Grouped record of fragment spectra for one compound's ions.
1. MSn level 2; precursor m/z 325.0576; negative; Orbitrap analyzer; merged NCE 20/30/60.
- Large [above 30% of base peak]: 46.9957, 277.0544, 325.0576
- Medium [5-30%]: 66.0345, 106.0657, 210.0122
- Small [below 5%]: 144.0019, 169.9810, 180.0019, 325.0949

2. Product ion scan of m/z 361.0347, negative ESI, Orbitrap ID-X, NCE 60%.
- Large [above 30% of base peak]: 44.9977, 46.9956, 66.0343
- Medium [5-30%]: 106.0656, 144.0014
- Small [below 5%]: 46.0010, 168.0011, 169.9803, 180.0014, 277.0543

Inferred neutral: 326.0649 from 325.0576 as [M-H]-, 326.0653 from 361.0347 as [M+Cl]-
Formula: C15H16ClFN2OS
Fragments: from the [M+Cl]- precursor, 277.0543 C14H11ClFN2O-; 106.0656 C7H8N-; 66.0343 C4H4N-; 46.9956 CH3S-
Smiles: CSCCC(C(=O)Nc1ccc(F)c(Cl)c1)n1cccc1
